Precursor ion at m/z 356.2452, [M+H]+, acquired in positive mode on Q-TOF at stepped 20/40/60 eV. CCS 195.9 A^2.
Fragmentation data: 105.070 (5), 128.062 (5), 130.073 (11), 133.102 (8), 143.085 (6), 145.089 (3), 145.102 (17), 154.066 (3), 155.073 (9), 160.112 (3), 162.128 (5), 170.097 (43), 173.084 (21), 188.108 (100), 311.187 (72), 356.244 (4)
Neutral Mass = 355.2372
Precursor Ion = C20H30N5O+
Fragments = 311.187 C18H23N4O+; 188.108 C12H14NO+; 173.084 C9H9N4+; 170.097 C12H12N+; 145.102 C11H13+
Neutral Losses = C2H7N (dimethylamine or ethylamine) to 311.187
Formula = C20H29N5O
Rdbe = 9
Groups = tertiary amine; urea; benzene ring; pyrazole
Smiles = Cc1cc(C)c2c(c1)CCN(C(=O)NCC(c1cnn(C)c1)N(C)C)C2
